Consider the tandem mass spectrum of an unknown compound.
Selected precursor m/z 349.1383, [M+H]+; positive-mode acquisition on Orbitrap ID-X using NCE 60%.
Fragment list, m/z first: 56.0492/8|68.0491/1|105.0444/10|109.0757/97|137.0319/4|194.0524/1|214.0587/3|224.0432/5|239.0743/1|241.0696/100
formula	C16H15F3N6
smiles	n1c(C(F)(F)F)cc(NCc2cnn(C)c2C)nc1-c1cccnc1
